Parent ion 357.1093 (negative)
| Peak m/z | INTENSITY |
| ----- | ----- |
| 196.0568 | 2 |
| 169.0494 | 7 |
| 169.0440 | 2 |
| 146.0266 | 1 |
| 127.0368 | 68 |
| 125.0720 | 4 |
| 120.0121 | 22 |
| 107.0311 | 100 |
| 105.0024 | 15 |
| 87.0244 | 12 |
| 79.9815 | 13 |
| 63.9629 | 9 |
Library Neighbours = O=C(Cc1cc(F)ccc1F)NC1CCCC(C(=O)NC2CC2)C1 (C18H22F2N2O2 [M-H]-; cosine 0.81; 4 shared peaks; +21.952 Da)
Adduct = [M-H]-
Formula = C16H20F2N2O3S
Smiles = O=C(NC1CCN(S(=O)(=O)C2CC2)CC1)c1ccc(C(F)F)cc1
Instrument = Bruker timsTOF Pro 2
Collision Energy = 60 eV
Ccs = 184.8
